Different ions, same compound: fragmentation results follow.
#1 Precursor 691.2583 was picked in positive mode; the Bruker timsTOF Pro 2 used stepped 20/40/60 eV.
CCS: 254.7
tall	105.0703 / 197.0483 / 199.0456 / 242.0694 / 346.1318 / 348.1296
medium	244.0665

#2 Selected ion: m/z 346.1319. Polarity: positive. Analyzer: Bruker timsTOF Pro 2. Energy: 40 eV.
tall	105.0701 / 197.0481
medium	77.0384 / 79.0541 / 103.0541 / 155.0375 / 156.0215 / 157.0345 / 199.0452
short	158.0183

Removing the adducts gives 345.1255 from 691.2583 as [2M+H]+; 345.1246 from 346.1319 as [M+H]+.
Q: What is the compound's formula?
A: C18H20ClN3O2
Q: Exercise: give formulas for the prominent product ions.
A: from the [2M+H]+ precursor, 346.1318 C18H21ClN3O2+, 242.0694 C10H13ClN3O2+, 197.0483 C9H10ClN2O+, 105.0703 C8H9+
Q: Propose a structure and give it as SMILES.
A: CC(=O)Nc1ccc(NCC(=O)NC(C)c2ccccc2)c(Cl)c1
